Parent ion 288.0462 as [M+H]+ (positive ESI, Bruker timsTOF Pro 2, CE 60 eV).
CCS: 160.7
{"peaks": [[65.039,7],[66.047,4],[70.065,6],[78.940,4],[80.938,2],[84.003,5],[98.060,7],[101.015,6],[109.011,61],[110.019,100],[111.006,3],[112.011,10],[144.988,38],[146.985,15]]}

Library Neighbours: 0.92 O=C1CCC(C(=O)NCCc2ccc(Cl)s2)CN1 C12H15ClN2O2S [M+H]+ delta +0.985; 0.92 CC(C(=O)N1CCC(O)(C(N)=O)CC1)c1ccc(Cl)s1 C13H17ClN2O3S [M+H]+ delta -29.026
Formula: C12H14ClNO3S
Fragments: 144.988 C6H6ClS+; 110.019 C6H6S+; 109.011 C6H5S+
Diagnostic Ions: 70.065 = pyrrolinium (proline/pyrrolidine immonium)
Rdbe: 6
Smiles: CC(C(=O)N1CCC(C(=O)O)C1)c1ccc(Cl)s1
